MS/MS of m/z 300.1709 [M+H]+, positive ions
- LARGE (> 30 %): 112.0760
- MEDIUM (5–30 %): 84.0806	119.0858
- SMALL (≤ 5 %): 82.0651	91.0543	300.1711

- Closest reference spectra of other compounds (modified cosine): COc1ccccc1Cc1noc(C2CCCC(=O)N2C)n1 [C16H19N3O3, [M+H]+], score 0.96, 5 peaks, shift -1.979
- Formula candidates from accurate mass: C17H21N3O2 (+0.8 ppm), C11H27Cl2N5 (-2.4 ppm), C10H18FN9O (+6.0 ppm), C10H26FN5S2 (+7.5 ppm), C13H27ClFNO3 (-9.1 ppm); 23 CHNOPSFCl formulas within 10 ppm
- Which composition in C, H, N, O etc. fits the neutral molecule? C17H21N3O2
- Annotate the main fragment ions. 119.0858 C9H11+, 112.0760 C6H10NO+, 84.0806 C5H10N+
- In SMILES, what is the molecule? Cc1cc(C)cc(Cc2noc(C3CCCC(=O)N3C)n2)c1
- Which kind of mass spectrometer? Bruker timsTOF Pro 2
- Energy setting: 20/40/60 eV combined
- Collision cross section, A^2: 177.1
